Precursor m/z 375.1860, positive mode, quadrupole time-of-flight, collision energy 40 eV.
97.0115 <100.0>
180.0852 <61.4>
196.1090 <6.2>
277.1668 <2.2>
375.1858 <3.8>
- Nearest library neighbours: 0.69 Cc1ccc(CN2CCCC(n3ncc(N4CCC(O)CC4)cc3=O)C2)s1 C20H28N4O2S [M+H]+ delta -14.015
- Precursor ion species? [M+H]+
- Elemental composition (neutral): C19H26N4O2S
- Mass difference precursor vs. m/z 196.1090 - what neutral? C10H13NS
- Annotated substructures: alcohol; tertiary amine; piperidine; thiophene
- 2D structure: O=c1cc(N2CCC(O)CC2)cnn1C1CCCN(Cc2cccs2)C1
- Assigned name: 5-(4-hydroxypiperidin-1-yl)-2-{1-[(thiophen-2-yl)methyl]piperidin-3-yl}-2,3-dihydropyridazin-3-one
